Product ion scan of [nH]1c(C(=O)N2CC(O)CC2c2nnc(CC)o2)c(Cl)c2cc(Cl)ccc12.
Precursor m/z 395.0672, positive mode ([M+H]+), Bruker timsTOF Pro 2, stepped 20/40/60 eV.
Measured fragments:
mz,I(rel)
68.0504,12.5
86.0609,19.5
156.9613,21.8
182.0932,8.3
183.9723,36.3
211.9672,100.0
297.0199,11.5
395.0683,13.7
Ion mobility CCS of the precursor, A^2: 191.9
